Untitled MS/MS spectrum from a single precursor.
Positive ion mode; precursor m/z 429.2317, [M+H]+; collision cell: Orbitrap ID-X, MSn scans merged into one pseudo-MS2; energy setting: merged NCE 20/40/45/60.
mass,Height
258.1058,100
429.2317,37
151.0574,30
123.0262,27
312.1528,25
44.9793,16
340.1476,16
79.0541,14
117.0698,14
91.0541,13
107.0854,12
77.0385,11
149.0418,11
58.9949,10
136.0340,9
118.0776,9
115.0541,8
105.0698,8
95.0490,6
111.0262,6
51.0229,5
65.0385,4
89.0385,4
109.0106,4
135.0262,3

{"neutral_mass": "428.2246", "precursor_ion": "C23H33N4O2S+", "formula": "C23H32N4O2S", "rdbe": "10", "smiles": "COCCCNC(=O)C1CCN(c2ccc(Sc3ccc(C(C)C)cc3)nn2)CC1", "name": "N-(3-METHOXYPROPYL)-1-(6-{[4-(PROPAN-2-YL)PHENYL]SULFANYL}PYRIDAZIN-3-YL)PIPERIDINE-4-CARBOXAMIDE"}
